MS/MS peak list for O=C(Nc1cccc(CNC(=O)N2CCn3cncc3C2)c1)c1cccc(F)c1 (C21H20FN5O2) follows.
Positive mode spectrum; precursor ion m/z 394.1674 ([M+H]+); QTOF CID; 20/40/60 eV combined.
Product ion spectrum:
**dominant (>30%)** 394.168, 124.087
**intermediate (5-30%)** 228.082, 132.045, 123.024, 95.029, 81.045
**minor (<5%)** 150.067, 97.076, 95.060
Ion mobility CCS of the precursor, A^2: 188.9
